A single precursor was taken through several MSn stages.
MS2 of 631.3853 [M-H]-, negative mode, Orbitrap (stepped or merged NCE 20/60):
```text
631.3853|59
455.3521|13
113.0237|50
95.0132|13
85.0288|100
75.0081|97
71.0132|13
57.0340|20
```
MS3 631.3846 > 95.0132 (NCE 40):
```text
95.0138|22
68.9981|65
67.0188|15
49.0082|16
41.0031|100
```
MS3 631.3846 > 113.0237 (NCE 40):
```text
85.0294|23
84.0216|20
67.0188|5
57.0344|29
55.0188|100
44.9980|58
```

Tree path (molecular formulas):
C36H55O9- -(C31H52O7)-> C5H3O2-
C36H55O9- -(C31H50O6)-> C5H5O3-
1. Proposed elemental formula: C36H56O9
2. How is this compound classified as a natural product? Terpenoids; Triterpenoids; Oleanane triterpenoids
3. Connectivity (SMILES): CC1(C)CCC2(C(=O)O)CCC3(C)C(=CCC4C5(C)CCC(OC6OC(C(=O)O)C(O)C(O)C6O)C(C)(C)C5CCC43C)C2C1
4. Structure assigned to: Calenduloside E
5. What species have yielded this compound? Hedera taurica, Aralia elata and others
